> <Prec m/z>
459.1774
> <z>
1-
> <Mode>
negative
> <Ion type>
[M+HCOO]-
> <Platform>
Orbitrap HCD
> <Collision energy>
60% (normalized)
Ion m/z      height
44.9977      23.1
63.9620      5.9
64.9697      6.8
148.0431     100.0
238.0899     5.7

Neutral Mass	414.1789
Formula	C20H28F2N2O3S
Precursor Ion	C21H29F2N2O5S-
Fragments	148.0431 C5H10NO2S-; 64.9697 HO2S-; 63.9620 O2S-
Rdbe	7
Smiles	Cc1ccc(S(=O)(=O)N2CCCCC2)cc1C(=O)NCC1CCC(F)(F)CC1
